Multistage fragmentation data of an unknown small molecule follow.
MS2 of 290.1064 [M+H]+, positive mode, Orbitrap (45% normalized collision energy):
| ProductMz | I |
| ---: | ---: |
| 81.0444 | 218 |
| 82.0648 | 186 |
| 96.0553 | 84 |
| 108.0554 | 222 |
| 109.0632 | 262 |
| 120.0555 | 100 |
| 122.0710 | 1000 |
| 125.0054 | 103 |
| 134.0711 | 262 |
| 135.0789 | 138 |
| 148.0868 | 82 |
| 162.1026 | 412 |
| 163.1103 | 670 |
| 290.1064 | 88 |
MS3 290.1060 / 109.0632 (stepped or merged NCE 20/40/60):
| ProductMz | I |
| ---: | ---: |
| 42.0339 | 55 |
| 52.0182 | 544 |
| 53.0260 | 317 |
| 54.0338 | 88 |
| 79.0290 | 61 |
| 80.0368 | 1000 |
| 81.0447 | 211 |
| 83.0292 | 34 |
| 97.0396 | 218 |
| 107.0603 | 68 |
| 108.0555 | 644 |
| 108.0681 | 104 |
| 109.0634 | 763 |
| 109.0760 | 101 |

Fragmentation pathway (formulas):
C15H17ClN3O+, minus C10H10ClO gives C5H7N3+
1. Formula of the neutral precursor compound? C15H16ClN3O
2. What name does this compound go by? 2-[4-(2-chlorophenoxy)-1-piperidinyl]pyrazine
3. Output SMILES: Clc1ccccc1OC1CCN(c2cnccn2)CC1
